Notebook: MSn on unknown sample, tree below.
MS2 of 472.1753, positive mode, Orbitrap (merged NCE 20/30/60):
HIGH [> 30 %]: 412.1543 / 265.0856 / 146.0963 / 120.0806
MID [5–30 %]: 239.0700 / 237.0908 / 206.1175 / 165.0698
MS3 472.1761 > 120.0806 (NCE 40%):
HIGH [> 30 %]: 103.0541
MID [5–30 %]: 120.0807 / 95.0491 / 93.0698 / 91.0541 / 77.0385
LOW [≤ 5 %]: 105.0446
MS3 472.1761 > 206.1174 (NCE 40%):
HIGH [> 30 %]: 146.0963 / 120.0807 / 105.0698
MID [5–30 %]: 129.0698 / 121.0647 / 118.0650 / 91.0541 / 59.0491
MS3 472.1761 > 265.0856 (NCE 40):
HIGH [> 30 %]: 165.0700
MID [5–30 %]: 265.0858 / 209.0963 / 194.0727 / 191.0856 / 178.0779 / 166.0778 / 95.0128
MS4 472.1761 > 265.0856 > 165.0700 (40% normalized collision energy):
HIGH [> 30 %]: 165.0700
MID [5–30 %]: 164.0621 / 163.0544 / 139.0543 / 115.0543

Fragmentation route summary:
C28H26NO6+ -(C20H16O6)-> C8H10N+
C28H26NO6+ -(C16H10O4)-> C12H16NO2+
C28H26NO6+ -(C11H13NO3)-> C17H13O3+
Q: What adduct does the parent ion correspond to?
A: [M+H]+
Q: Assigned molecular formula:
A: C28H25NO6
Q: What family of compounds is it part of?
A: Phenylpropanoids and polyketides > Neoflavonoids
Q: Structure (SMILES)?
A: COC(=O)C(Cc1ccccc1)NC(=O)C(C)Oc1ccc2c(-c3ccccc3)cc(=O)oc2c1
Q: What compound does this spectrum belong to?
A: EiM07-19709
